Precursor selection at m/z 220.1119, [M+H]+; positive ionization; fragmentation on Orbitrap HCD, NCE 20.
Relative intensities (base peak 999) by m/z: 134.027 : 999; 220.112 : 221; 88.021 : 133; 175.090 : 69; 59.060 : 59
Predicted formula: C8H17N3O2S
Write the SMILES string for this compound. CC(N)=NCCSCCC(N)C(=O)O
Name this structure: (2S)-2-amino-4-[2-(ethanimidoylamino)ethylsulfanyl]butanoic acid
